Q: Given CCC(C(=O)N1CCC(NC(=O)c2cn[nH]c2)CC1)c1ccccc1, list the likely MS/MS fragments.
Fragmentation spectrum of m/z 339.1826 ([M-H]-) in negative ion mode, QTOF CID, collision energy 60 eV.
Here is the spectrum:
65.016: 2%; 67.031: 68%; 92.025: 12%; 93.046: 6%; 94.018: 45%; 109.029: 3%; 110.036: 52%; 134.036: 5%; 136.051: 100%; 148.052: 6%; 163.063: 3%; 191.094: 71%
